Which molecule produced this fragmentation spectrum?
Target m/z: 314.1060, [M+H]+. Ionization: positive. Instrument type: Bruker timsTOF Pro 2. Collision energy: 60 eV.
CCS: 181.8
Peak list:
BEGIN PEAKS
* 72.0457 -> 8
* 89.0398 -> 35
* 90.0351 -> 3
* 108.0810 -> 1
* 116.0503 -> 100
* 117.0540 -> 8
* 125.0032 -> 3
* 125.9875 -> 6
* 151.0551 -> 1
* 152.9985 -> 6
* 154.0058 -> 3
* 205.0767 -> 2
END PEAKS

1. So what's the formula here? C17H16ClN3O
2. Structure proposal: CN(C)C(=O)c1ccc(NCc2ccc(C#N)cc2)cc1Cl
